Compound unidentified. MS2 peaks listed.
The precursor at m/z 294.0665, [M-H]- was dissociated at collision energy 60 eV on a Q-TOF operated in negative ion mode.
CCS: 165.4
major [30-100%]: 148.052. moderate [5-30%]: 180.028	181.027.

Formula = C11H13N5O3S
Smiles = CNC(=O)NC(=O)CSc1nnc(-c2ccco2)n1C
Name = 1-(2-{[5-(furan-2-yl)-4-methyl-4H-1,2,4-triazol-3-yl]sulfanyl}acetyl)-3-methylurea
